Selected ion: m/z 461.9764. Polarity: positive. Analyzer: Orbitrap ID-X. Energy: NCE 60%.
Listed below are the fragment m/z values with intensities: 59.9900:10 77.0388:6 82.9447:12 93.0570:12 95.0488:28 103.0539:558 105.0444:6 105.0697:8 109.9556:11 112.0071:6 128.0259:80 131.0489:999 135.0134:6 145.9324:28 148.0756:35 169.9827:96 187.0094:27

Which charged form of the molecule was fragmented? [M+H]+
Exact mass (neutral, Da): 460.9690
Composition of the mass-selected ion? C18H16Cl4N3OS+
Key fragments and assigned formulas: 169.9827 C7H5ClNS+; 148.0756 C9H10NO+; 131.0489 C9H7O+; 128.0259 C6H7ClN+; 103.0539 C8H7+
What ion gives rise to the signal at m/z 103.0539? C8H7+
What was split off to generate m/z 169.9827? C11H11Cl3N2O
Anyone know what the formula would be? C18H15Cl4N3OS
What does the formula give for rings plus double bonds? 11
What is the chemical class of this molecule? Cinnamic acid amides
Which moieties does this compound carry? amide, aniline nitrogen, benzene ring, aryl chloride
Annotation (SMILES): O=C(C=Cc1ccccc1)NC(NC(=S)Nc1ccc(Cl)cc1)C(Cl)(Cl)Cl
